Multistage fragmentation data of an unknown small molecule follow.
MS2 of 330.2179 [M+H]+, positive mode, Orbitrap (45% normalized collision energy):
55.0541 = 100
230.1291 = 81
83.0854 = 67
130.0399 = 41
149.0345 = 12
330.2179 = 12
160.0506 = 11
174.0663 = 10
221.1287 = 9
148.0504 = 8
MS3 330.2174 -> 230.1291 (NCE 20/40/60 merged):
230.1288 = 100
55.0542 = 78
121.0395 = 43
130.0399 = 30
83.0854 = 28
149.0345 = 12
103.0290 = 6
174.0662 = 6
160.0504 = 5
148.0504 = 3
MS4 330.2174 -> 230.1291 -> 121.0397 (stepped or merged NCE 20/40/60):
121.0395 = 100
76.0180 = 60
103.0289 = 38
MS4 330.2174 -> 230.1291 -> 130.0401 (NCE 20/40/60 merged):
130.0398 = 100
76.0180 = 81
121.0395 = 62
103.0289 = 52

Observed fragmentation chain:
C19H28N3O2+ -(C6H12O)-> C13H16N3O+ -(C7H11N)-> C6H5N2O+
C19H28N3O2+ -(C6H12O)-> C13H16N3O+ -(C6H12O)-> C7H4N3+
1. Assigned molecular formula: C19H27N3O2
2. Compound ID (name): 2,6-Bis((R)-4-isobutyl-4,5-dihydrooxazol-2-yl)pyridine
3. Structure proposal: CC(C)CC1COC(c2cccc(C3=NC(CC(C)C)CO3)n2)=N1
